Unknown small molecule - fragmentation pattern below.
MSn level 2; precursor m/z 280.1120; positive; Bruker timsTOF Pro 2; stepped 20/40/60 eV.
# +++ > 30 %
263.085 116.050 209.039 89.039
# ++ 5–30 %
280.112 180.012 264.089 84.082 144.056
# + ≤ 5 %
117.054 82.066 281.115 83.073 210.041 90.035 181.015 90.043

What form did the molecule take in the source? [M+H]+. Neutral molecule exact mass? 279.1041. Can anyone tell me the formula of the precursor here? C13H18N3O2S+. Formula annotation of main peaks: 263.085 C13H15N2O2S+, 209.039 C9H9N2O2S+, 180.012 C8H6NO2S+, 116.050 C8H6N+, 89.039 C7H5+. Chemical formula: C13H17N3O2S. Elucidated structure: Cc1cc(C#N)ccc1S(=O)(=O)N1CCCC1CN. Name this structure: 4-{[2-(aminomethyl)pyrrolidin-1-yl]sulfonyl}-3-methylbenzonitrile.
